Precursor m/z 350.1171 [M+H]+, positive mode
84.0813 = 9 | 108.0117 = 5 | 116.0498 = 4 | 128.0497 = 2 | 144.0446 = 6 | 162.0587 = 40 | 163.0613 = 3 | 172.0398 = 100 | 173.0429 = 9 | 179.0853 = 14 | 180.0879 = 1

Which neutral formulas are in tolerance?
C16H19N3O4S (+0.6 ppm), C17H12FN7O (+3.1 ppm), C12H19N3O9 (-6.6 ppm), C15H22Cl2FN3O (-7.4 ppm); 83 CHNOPSFCl formulas within 10 ppm
Predicted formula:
C16H19N3O4S
Precursor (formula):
C16H20N3O4S+
Fragment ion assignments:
172.0398 C10H6NO2+, 162.0587 C6H12NO2S+, 144.0446 C9H6NO+, 108.0117 C2H6NO2S+, 84.0813 C5H10N+
What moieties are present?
amide, sulfonamide, benzene ring, pyridine, pyrrolidine
Output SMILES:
CS(=O)(=O)N1CCCC1CNC(=O)c1c[nH]c2ccccc2c1=O
Instrument:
Bruker timsTOF Pro 2
Which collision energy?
40 eV
Collision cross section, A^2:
179.2
